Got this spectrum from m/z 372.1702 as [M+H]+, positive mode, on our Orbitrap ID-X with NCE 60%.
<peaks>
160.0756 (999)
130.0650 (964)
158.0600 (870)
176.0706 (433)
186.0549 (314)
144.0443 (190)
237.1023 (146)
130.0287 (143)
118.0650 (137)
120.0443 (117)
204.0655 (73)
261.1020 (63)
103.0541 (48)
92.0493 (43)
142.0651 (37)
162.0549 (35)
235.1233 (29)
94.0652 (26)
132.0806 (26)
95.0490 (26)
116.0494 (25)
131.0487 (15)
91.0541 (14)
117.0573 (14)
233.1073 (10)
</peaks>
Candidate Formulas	C23H21N3O2 (-1.2 ppm), C15H23ClFN7O (-2.0 ppm), C10H26ClN9O2S (+2.8 ppm), C16H18FN9O (+2.9 ppm), C17H27Cl2N5 (-3.8 ppm); 36 CHNOPSFCl formulas within 5 ppm
Formula	C23H21N3O2
Fragments	186.0549 C11H8NO2+; 160.0756 C10H10NO+; 158.0600 C10H8NO+; 144.0443 C9H6NO+; 130.0650 C9H8N+
Name	2-(2-Methyl-4-oxo-3-phenyl-1,2,3,4-tetrahydro-2-quinazolinyl)-N-phenylacetamide
Smiles	CC1(CC(=O)Nc2ccccc2)Nc2ccccc2C(=O)N1c1ccccc1
